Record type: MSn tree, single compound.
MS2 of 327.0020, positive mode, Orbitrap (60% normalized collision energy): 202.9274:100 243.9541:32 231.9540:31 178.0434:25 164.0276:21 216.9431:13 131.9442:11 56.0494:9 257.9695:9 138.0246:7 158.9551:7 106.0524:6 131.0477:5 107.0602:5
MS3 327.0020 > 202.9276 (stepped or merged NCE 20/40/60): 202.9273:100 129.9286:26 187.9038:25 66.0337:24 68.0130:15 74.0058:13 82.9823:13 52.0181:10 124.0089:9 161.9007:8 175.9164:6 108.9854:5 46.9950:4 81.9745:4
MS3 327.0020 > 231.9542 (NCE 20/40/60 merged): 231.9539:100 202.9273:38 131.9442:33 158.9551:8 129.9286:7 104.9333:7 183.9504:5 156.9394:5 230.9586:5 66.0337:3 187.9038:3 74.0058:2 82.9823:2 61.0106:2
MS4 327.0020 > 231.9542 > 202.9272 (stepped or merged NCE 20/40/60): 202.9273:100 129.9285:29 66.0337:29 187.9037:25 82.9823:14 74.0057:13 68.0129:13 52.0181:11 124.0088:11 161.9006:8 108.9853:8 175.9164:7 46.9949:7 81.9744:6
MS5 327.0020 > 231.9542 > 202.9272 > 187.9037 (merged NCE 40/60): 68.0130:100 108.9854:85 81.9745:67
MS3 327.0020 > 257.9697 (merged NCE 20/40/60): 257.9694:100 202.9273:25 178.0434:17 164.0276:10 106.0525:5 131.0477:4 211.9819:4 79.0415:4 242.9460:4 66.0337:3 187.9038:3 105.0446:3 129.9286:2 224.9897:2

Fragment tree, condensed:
C10H12BrN6S+ -(C5H8N4)-> C5H4BrN2S+
C10H12BrN6S+ -(C4H5N3)-> C6H7BrN3S+ -(CH3N)-> C5H4BrN2S+ -(CH3)-> C4HBrN2S+
C10H12BrN6S+ -(C2H3N3)-> C8H9BrN3S+
{"adduct": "[M+H]+", "formula": "C10H11BrN6S", "smiles": "c1cnn(C2CN(c3nc(SC)ncc3Br)C2)n1"}
